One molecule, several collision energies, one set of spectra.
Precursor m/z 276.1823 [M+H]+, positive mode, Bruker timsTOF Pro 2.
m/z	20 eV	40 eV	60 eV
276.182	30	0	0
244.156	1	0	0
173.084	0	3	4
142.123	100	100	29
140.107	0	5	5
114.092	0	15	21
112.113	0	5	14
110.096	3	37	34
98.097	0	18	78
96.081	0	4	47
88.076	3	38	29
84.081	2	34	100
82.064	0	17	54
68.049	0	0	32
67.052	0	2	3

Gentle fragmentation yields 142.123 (C8H16NO+) as the main ion, while stronger fragmentation makes 84.081 (C5H10N+) the main ion.
Q: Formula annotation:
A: C14H21N5O
Q: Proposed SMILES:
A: COCCN1CCC(Nc2ccc(C#N)c(N)n2)CC1
